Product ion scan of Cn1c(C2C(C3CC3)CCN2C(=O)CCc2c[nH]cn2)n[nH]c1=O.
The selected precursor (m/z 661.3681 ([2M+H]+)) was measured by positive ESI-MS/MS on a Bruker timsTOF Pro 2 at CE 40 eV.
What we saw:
s (> 30 %): [331.1884]
m (5–30 %): [123.0558, 209.1405]
Ion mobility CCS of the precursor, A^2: 245.1
